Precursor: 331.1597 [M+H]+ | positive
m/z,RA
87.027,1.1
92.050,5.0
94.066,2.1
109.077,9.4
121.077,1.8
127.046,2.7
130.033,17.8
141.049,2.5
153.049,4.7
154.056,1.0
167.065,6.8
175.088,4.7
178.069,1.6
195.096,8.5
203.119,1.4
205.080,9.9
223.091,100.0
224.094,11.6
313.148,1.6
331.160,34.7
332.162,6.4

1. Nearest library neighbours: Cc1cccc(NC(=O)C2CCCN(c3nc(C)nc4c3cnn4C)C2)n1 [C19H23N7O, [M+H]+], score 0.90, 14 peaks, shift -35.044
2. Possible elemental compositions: C14H23FN4O2S (-0.5 ppm), C15H29Cl2FO2 (-1.3 ppm), C17H22N4OS (+3.0 ppm), C14H20F2N4O3 (+6.3 ppm), C19H23ClN2O (+7.7 ppm); 45 CHNOPSFCl formulas within 10 ppm
3. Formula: C17H22N4OS
4. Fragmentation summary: 223.091 C11H15N2OS+, 205.080 C11H13N2S+, 195.096 C10H15N2S+, 167.065 C8H11N2S+, 109.077 C6H9N2+
5. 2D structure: Cc1cccnc1NC(=O)C1CCCN(c2nc(C)c(C)s2)C1
6. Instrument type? Bruker timsTOF Pro 2
7. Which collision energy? stepped 20/40/60 eV
8. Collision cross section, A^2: 176.6
